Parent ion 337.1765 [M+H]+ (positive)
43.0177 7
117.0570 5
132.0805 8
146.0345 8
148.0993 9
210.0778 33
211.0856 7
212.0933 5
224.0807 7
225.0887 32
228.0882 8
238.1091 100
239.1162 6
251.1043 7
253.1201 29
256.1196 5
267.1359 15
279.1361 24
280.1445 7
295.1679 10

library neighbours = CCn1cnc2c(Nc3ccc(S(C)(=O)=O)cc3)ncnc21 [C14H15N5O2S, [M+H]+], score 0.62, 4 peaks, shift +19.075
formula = C18H20N6O
precursor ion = C18H21N6O+
fragments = 279.1361 C15H15N6+, 267.1359 C14H15N6+, 253.1201 C13H13N6+, 251.1043 C13H11N6+, 238.1091 C13H12N5+, 210.0778 C11H8N5+, 148.0993 C9H12N2+, 132.0805 C9H10N+
smiles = CCn1cnc2c(Nc3ccc(N(C(C)=O)C4CC4)cc3)ncnc21
instrument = Orbitrap ID-X
collision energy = NCE 60%
